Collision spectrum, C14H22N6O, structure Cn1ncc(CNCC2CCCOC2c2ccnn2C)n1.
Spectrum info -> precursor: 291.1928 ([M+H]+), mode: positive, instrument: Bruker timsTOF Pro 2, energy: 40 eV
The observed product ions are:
167.1186,48% (C9H15N2O+)|149.1082,4% (C9H13N2+)|125.0831,5% (C5H9N4+)|122.0840,6% (C7H10N2+)|121.0768,7% (C7H9N2+)|108.0810,2% (C7H10N+)|96.0563,100% (C4H6N3+)|95.0612,11% (C5H7N2+)|94.0658,2% (C6H8N+)|83.0605,2% (C4H7N2+)|69.0448,3% (C3H5N2+)
